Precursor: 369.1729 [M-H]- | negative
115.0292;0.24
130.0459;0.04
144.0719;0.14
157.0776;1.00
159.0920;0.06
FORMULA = C23H22N4O
FRAGMENTS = 159.0920 C10H11N2-, 157.0776 C10H9N2-, 115.0292 C7H3N2-
SMILES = c1cc(-c2ccc(CNC(=O)CCc3nc4c(C)cccc4[nH]3)cc2)ccn1
INSTRUMENT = Bruker timsTOF Pro 2
COLLISION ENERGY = 60 eV
CCS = 210.5
